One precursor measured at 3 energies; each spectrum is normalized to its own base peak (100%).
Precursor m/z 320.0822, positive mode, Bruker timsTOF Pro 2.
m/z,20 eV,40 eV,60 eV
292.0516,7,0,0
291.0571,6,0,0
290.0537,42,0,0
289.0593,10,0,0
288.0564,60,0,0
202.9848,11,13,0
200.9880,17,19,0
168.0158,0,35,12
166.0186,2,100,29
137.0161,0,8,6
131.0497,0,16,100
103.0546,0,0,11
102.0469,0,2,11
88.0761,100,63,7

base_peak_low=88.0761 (C4H10NO+); base_peak_high=131.0497 (C9H7O+)
Q: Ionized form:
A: [M+H]+
Q: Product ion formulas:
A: 288.0564 C13H16Cl2NO2+, 200.9880 C9H7Cl2O+, 131.0497 C9H7O+, 88.0761 C4H10NO+
Q: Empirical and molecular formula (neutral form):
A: C14H19Cl2NO3
Q: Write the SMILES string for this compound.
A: COC(CN(C)C1c2cc(Cl)cc(Cl)c2CC1O)OC
